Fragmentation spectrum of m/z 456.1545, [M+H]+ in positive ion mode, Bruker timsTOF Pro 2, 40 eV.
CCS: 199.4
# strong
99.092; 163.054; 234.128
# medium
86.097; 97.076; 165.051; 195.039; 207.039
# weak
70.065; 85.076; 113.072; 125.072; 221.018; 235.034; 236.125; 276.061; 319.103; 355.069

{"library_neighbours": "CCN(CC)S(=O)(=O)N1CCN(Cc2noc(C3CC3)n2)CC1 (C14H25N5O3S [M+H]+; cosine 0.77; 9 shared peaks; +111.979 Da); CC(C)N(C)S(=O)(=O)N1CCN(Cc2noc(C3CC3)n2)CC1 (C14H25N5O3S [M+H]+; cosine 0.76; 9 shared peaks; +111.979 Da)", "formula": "C19H26FN5O3S2", "precursor_ion": "C19H27FN5O3S2+", "smiles": "C1CN(S(=O)(=O)N(CC)CC)CCN1CC(=O)Nc1nc(-c2ccc(F)cc2)cs1"}
